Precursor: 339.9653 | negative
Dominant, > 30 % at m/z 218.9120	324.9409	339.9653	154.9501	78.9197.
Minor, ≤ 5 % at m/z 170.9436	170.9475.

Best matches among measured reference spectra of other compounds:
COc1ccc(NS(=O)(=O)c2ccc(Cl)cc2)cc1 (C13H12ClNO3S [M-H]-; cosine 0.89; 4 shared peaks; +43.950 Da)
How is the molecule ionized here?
[M-H]-
Monoisotopic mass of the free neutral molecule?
340.9721
Formula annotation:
C13H12BrNO3S
Precursor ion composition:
C13H11BrNO3S-
Are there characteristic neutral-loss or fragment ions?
78.9197 = bromide
SMILES:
N(c1ccc(OC)cc1)S(=O)(=O)c1ccc(Br)cc1
MS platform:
Bruker timsTOF Pro 2
Which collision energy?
stepped 20/40/60 eV
Collision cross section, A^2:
168.4
